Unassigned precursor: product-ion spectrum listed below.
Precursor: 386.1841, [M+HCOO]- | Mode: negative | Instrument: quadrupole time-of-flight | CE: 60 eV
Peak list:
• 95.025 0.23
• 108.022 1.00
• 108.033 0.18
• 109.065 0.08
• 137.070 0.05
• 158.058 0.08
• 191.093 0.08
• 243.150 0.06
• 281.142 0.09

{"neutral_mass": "341.1852", "precursor_ion": "C19H24N5O4-", "fragments": "281.142 C16H17N4O-, 191.093 C9H11N4O-, 109.065 C7H9O-, 108.022 C4H2N3O-, 95.025 C4H3N2O-", "formula": "C18H23N5O2", "groups": "amide; tertiary amine; benzene ring; pyrrolidine; pyrazole", "smiles": "CC1CN(Cc2ccccc2)CC1C(=O)Nc1cnn(CC(N)=O)c1"}
